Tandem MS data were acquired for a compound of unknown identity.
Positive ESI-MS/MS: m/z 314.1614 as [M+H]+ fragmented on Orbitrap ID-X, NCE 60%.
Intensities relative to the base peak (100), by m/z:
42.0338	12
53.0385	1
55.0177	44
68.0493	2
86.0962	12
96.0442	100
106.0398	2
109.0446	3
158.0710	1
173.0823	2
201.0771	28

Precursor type [M+H]+; M(neutral) = 314.1614 - 1.0073 = 313.1541 Da.
With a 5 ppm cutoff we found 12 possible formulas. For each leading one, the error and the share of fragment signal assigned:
C16H19N5O2 +0.8 ppm, 99%
C16H27NOS2 +2.3 ppm, 96%
C13H20FN5O3 -2.9 ppm, 85%
C14H24N3O3P -4.5 ppm, 84%
C11H19F4N5O +5.0 ppm, 83%
Note: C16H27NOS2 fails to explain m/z 173.0823, but C16H19N5O2 accounts for it as C9H9N4+.
The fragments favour C16H19N5O2 (+0.8 ppm; RDBE 10).
Fragments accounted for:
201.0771 C10H9N4O+, loss of C6H11NO
96.0442 C5H6NO+, loss of C11H14N4O
86.0962 C5H12N+, loss of C11H8N4O2
55.0177 C3H3O+, loss of C13H17N5O
42.0338 C2H4N+, loss of C14H16N4O2
Portions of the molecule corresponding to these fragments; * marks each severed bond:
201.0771 *Cc1c(C)nc(-c2ncccn2)[nH]c1=O
96.0442 *C(=O)N1CCC(*)C1
86.0962 *N1CCC(C)C1
Compound: Cc1nc(-c2ncccn2)[nH]c(=O)c1CC(=O)N1CCC(C)C1; Formula: C16H19N5O2
